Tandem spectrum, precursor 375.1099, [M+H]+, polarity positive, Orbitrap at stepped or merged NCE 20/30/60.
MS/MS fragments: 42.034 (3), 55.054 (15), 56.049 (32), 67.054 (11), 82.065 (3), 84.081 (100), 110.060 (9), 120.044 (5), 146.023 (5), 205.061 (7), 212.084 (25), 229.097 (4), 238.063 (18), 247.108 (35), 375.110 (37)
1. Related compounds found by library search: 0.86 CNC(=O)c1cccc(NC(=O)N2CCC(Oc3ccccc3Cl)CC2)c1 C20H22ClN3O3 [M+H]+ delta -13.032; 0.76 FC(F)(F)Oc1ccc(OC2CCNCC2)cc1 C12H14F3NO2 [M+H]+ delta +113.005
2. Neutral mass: 374.1033
3. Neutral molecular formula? C19H19ClN2O4
4. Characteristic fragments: 84.081 = tetrahydropyridinium (piperidine type)
5. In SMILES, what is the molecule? c1cccc(OC2CCN(C(=O)Nc3cccc(C(=O)O)c3)CC2)c1Cl
